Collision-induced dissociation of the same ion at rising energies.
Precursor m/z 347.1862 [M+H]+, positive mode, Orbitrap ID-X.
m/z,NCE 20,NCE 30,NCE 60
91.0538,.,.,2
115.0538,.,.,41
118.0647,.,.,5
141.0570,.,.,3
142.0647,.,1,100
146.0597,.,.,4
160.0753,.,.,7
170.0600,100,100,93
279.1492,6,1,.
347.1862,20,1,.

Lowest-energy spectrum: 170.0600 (C11H8NO+) on top. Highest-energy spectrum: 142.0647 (C10H8N+) on top.
formula: C21H22N4O
smiles: O=C(c1ccc(-n2cccc2)cc1)N1C2CCC1CC(n1cccn1)C2
